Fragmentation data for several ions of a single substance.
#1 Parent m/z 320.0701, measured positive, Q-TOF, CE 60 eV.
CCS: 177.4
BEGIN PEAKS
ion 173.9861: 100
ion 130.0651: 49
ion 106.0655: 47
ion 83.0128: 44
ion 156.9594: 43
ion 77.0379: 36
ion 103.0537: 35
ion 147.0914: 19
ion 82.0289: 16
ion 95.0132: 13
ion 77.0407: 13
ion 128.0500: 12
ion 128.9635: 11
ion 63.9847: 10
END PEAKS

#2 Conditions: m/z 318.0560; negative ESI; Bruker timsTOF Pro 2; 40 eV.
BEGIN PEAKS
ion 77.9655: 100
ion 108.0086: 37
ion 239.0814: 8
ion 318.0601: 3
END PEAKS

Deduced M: 319.0628 from 320.0701 as [M+H]+, 319.0633 from 318.0560 as [M-H]-.
formula	C14H13N3O4S
fragments	from the [M+H]+ precursor, 147.0914 C9H11N2+; 128.9635 C4HO3S+; 103.0537 C8H7+; 82.0289 C4H4NO+; 77.0379 C6H5+
smiles	o1nc(CCc2ccccc2)nc1-c1coc(S(N)(=O)=O)c1
